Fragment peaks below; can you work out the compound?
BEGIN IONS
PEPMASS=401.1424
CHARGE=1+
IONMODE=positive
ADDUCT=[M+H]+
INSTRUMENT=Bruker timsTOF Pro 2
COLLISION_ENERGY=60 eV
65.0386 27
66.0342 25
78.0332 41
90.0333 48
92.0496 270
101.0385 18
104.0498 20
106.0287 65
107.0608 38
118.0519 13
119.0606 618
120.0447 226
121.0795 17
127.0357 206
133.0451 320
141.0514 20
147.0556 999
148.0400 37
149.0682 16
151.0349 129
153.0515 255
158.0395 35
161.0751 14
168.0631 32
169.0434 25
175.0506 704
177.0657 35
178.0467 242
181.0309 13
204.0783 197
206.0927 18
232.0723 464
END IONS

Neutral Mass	400.1347
Fragments	232.0723 C11H10N3O3+, 178.0467 C10H6F2N+, 175.0506 C9H7N2O2+, 158.0395 C10H5FN+, 153.0515 C9H7F2+, 151.0349 C9H5F2+, 133.0451 C9H6F+, 127.0357 C7H5F2+
Formula	C20H18F2N4O3
Smiles	Fc1ccc(F)c2c1CN(C(=O)c1cnc3c(c1C)c(=O)n(C)c(=O)n3C)CC2
